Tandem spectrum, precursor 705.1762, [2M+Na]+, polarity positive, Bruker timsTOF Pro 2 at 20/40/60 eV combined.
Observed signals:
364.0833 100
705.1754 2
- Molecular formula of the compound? C15H19NO6S
